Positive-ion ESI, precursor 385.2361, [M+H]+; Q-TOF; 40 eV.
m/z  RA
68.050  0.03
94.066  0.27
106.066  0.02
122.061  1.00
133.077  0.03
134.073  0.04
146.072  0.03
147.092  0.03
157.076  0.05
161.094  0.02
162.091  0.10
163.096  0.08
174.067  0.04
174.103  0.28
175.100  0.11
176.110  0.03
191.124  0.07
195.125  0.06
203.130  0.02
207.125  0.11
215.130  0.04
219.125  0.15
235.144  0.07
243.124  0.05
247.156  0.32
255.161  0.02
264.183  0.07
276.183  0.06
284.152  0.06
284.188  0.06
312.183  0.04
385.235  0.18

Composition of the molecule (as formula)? C20H28N6O2. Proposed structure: Cc1nc(C(=O)N(C)C)nc(N2CCC(NCc3cc(C4CC4)no3)C2)c1C.
